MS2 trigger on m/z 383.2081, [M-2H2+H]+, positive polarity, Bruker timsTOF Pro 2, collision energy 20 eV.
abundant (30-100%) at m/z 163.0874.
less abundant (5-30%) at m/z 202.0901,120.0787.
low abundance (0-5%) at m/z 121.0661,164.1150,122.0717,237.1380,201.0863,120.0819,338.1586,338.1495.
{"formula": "C21H30N4O3", "fragments": "163.0874 C9H11N2O+, 122.0717 C6H8N3+, 121.0661 C8H9O+", "groups": "urea, benzene ring, morpholine, pyrazole", "smiles": "CCCOc1ccc(CNC(=O)N2CCOC(C)(c3cnn(C)c3)C2)c(C)c1"}
